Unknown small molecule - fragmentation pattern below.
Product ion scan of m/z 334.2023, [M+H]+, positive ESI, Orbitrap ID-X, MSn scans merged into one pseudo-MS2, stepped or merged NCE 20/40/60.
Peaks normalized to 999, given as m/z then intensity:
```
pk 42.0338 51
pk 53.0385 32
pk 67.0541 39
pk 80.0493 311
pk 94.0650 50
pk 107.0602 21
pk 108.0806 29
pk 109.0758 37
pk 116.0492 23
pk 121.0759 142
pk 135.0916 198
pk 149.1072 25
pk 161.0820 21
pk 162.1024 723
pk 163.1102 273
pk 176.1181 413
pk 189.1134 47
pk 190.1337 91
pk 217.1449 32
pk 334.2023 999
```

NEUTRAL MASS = 333.1953
PRECURSOR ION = C20H24N5+
FRAGMENTS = 190.1337 C11H16N3+, 176.1181 C10H14N3+, 163.1102 C9H13N3+, 162.1024 C9H12N3+, 135.0916 C8H11N2+, 121.0759 C7H9N2+, 80.0493 C5H6N+, 42.0338 C2H4N+
FORMULA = C20H23N5
RDBE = 12
GROUPS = tertiary amine, nitrile, benzene ring, piperazine, pyrimidine
NAME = 4-[(4-{2-methyl-5H,6H,7H-cyclopenta[d]pyrimidin-4-yl}piperazin-1-yl)methyl]benzonitrile
SMILES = Cc1nc2c(c(N3CCN(Cc4ccc(C#N)cc4)CC3)n1)CCC2
